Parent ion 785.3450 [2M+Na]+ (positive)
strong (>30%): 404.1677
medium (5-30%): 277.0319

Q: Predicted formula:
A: C18H22F3N5O
Q: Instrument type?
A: Bruker timsTOF Pro 2
Q: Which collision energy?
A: 20/40/60 eV combined
Q: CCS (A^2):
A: 266.3
